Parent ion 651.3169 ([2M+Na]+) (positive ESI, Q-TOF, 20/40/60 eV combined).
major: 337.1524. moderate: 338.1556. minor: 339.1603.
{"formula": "C18H22N2O3"}
